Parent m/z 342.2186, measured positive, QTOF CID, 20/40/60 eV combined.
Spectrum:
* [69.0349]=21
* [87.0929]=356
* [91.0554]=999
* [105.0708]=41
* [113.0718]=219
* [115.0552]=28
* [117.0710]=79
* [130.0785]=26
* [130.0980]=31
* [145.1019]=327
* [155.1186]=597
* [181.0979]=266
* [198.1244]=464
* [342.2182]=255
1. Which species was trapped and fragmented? [M+H]+
2. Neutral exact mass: 341.2103
3. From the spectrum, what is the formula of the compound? C20H27N3O2
4. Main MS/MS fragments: 198.1244 C9H16N3O2+; 155.1186 C8H15N2O+; 145.1019 C11H13+; 91.0554 C7H7+; 87.0929 C4H11N2+
5. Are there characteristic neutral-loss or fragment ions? 91.0554 = benzyl/tropylium
6. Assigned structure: O=C(NC(Cc1ccccc1)C1CC1)N1CCN(C(=O)C2CC2)CC1
